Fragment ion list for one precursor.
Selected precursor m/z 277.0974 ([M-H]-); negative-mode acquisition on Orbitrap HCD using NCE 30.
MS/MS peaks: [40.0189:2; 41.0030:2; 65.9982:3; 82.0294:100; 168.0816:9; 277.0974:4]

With [M-H]- as the ion type, we get M = 277.0974 + 1.0073 = 278.1047.
Accurate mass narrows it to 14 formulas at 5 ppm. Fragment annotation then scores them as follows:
C9H18N4O4S -0.7 ppm, 100%
C7H12F2N8O2 -1.6 ppm, 100%
C10H11FN8O +2.5 ppm, 100%
C17H14N2O2 -3.1 ppm, 100%
C8H16FN6O2P -3.5 ppm, 100%
Coverage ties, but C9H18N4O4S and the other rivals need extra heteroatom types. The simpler C17H14N2O2 is right (-3.1 ppm; RDBE 12).
Interpreting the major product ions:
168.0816 C12H10N-, loss of C5H3NO2
82.0294 C4H4NO-, loss of C13H9NO
The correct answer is hDHODH-IN-1, C17H14N2O2, SMILES CC(O)=C(C#N)C(=O)Nc1ccc(-c2ccccc2)cc1.
